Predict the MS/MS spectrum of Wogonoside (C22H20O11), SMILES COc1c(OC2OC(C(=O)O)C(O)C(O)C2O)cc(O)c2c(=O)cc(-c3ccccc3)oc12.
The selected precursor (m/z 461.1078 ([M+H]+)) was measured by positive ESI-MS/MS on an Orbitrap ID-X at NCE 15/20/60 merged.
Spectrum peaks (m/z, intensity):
{"peak_list": {"270.0521": 0.94, "285.0758": 1.00, "461.1082": 0.04}}
